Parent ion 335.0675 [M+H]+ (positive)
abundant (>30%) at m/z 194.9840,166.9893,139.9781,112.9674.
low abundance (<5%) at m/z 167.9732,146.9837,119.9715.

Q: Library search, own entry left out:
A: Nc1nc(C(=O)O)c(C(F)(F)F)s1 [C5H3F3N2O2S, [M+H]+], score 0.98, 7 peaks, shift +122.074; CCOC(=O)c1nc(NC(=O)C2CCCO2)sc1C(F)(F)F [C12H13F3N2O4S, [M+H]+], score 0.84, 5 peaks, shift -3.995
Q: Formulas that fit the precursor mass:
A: C13H13F3N2O3S (+1.0 ppm), C16H12F2N2O2S (+4.4 ppm), C13H10F4N2O4 (+7.6 ppm), C12H19N2O3PS2 (+8.2 ppm); 106 CHNOPSFCl formulas within 10 ppm
Q: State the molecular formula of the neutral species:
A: C13H13F3N2O3S
Q: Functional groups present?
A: ester, amide, thiazole, trifluoromethyl, alkyne
Q: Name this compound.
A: ethyl 2-(hex-5-ynamido)-5-(trifluoromethyl)-1,3-thiazole-4-carboxylate
Q: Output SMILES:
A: C#CCCCC(=O)Nc1nc(C(=O)OCC)c(C(F)(F)F)s1
Q: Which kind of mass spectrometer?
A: Bruker timsTOF Pro 2
Q: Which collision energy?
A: 60 eV
Q: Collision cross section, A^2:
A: 167.7
